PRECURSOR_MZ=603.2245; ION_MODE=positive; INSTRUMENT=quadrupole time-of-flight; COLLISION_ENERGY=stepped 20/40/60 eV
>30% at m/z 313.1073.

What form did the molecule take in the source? [2M+Na]+. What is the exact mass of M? 290.1179. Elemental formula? C14H15FN4O2.
